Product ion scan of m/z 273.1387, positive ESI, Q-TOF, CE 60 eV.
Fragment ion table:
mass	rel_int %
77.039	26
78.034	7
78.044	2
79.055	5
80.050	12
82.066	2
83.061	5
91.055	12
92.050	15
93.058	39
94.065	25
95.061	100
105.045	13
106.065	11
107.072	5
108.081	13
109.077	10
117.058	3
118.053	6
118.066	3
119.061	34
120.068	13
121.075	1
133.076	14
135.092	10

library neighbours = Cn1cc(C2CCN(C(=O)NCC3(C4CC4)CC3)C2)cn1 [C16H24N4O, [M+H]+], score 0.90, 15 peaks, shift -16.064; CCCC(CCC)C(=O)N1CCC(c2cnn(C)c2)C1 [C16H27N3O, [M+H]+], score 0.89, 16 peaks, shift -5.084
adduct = [M+H]+
formula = C11H20N4O2S
fragments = 119.061 C7H7N2+, 95.061 C5H7N2+, 93.058 C6H7N+
smiles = Cn1cc(C2CCCN2CCCS(N)(=O)=O)cn1
